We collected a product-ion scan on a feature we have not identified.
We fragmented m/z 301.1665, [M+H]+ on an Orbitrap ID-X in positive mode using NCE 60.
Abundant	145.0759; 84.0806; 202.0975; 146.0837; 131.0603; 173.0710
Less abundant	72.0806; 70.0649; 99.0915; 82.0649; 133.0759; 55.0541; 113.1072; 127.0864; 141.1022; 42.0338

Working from [M+H]+: M = 301.1665 - 1.0073 = 300.1592 Da.
Of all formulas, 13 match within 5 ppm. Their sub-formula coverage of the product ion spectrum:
C9H20N10S -0.3 ppm, 76%
C16H20N4O2 +2.0 ppm, 100%
C11H21ClN8 +4.8 ppm, 72%
Flag: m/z 202.0975 has no C9H20N10S-derived formula; C16H20N4O2 gives C11H12N3O+.
Of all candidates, C16H20N4O2 explains the product ions best (+2.0 ppm, RDBE 9).
Explaining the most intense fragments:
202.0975 C11H12N3O+, loss of C5H9NO
173.0710 C10H9N2O+, loss of C6H12N2O
146.0837 C9H10N2+, loss of C7H11N2O2
145.0759 C9H9N2+, loss of C7H12N2O2
131.0603 C8H7N2+, loss of C8H14N2O2
99.0915 C5H11N2+, loss of C11H10N2O2
84.0806 C5H10N+, loss of C11H11N3O2
72.0806 C4H10N+, loss of C12H11N3O2
70.0649 C4H8N+, loss of C12H13N3O2
Assign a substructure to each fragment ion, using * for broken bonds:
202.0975 *CN(*)C(=O)Cn1c(C)nc2ccccc21
173.0710 *C(=O)Cn1c(C)nc2ccccc21
146.0837 *Cn1c(C)nc2ccccc21
145.0759 *Cn1c(C)nc2ccccc21
Spectrum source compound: Cc1nc2ccccc2n1CC(=O)N1CC(=O)NCC1(C)C, C16H20N4O2.
